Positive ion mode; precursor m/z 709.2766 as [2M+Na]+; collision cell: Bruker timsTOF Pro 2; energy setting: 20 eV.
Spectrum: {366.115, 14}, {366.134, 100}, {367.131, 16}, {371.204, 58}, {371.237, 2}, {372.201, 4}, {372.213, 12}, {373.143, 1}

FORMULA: C17H18FN5O2
FRAGMENTS: 366.134 C17H18FN5NaO2+
